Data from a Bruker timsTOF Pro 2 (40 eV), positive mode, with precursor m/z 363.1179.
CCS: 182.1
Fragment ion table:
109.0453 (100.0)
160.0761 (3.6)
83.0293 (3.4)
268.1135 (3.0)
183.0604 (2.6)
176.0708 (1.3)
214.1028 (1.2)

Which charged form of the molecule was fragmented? [M+H]+
Candidate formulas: C18H19FN2O3S (+1.6 ppm), C16H21F3N2S2 (+2.2 ppm), C12H20Cl2N8O (-8.5 ppm); 119 CHNOPSFCl formulas within 10 ppm
Identify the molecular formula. C18H19FN2O3S
Calculated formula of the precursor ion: C18H20FN2O3S+
Give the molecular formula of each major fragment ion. 160.0761 C10H10NO+, 109.0453 C7H6F+
rdbe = 10
Which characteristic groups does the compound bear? lactam, sulfonamide, benzene ring, aryl fluoride
Please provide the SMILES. CN(Cc1ccccc1F)S(=O)(=O)c1ccc(N2CCCC2=O)cc1
